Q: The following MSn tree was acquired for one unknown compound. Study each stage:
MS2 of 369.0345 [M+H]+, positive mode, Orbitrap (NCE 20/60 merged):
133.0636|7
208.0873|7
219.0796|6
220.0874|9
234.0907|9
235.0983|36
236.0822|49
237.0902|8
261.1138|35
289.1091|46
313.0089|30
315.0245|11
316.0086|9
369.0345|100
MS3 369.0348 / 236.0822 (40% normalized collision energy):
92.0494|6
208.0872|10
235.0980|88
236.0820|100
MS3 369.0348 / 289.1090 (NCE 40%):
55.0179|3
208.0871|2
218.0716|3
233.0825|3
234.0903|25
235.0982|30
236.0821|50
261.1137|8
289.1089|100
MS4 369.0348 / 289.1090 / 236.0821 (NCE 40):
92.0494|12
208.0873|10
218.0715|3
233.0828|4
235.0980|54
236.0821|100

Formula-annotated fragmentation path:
C17H14BrN4O+, minus BrH gives C17H13N4O+, minus C3H3N gives C14H10N3O+
{"formula": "C17H13BrN4O", "class": "Benzodiazines", "np_class": "Alkaloids / Anthranilic acid alkaloids", "smiles": "C=CC(=O)Nc1ccc2ncnc(Nc3cccc(Br)c3)c2c1", "reported_from": "Homo sapiens"}
